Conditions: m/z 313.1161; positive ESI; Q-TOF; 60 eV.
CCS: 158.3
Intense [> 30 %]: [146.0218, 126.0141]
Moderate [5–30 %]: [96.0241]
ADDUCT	[M+H-NH3]+
FORMULA	C15H18F3N3O2
NAME	2-{1-[3-(trifluoromethyl)pyridine-2-carbonyl]azepan-4-yl}acetamide
SMILES	NC(=O)CC1CCCN(C(=O)c2ncccc2C(F)(F)F)CC1
